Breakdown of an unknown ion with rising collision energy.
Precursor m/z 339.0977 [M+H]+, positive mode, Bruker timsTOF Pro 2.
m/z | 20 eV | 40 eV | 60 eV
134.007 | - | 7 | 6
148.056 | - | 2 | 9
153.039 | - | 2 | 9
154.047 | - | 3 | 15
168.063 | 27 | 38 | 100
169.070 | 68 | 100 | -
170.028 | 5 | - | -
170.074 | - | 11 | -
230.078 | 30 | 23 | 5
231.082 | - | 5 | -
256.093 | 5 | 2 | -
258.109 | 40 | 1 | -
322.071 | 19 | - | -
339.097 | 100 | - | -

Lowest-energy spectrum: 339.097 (C16H17F2N2O2S+) on top. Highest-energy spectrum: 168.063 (C9H8F2N+) on top.
Interpreted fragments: 322.071 C16H14F2NO2S+; 258.109 C16H14F2N+; 230.078 C14H10F2N+; 168.063 C9H8F2N+; 154.047 C8H6F2N+. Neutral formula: C16H16F2N2O2S. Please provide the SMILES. NS(=O)(=O)c1ccccc1CN1CCCc2cc(F)c(F)cc21.
